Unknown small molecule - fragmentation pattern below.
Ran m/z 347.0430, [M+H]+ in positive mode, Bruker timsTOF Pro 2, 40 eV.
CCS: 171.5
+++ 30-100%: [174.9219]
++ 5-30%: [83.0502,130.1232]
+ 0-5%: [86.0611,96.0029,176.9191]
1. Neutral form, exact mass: 346.0351
2. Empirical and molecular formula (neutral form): C13H19BrN2O2S
3. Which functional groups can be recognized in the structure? urea; thiophene; aryl bromide
4. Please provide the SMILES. CCN(CC1CCOC1)C(=O)NCc1cc(Br)cs1
